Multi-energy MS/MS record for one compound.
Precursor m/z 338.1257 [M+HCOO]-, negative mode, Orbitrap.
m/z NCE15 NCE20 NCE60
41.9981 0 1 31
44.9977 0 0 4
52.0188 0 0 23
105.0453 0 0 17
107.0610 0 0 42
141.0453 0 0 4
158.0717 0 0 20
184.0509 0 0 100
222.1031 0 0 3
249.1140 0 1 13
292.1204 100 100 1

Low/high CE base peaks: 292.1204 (C16H14N5O-) / 184.0509 (C10H6N3O-).
Question: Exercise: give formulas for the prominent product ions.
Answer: 292.1204 C16H14N5O-, 184.0509 C10H6N3O-, 158.0717 C9H8N3-, 107.0610 C6H7N2-, 105.0453 C6H5N2-, 52.0188 C3H2N-, 41.9981 CNO-
Question: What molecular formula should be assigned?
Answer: C16H15N5O
Question: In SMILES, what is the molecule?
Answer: O=C(Nc1cccc(-c2ccn[nH]2)c1)c1n[nH]c2c1CCC2
